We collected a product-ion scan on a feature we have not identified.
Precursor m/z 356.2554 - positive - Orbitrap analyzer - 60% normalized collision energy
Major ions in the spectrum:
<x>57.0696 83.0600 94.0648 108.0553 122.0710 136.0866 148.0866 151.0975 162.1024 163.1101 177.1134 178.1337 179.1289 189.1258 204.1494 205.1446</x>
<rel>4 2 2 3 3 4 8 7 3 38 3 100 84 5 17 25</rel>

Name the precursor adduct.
[M+H]+
Formula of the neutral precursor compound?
C19H29N7
SMILES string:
c1cc(C(C)(C)C)nnc1N1CCN(c2nc(C)cc(NCC)n2)CC1
